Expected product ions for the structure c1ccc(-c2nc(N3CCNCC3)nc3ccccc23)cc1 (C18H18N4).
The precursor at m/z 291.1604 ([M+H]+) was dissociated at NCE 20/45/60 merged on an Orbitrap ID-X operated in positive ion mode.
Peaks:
70.0650 11 C4H8N+
95.0490 21
143.0603 7
205.0760 21 C14H9N2+
206.0964 7
222.1028 11 C14H12N3+
248.1184 100 C16H14N3+
291.1608 95 C18H19N4+
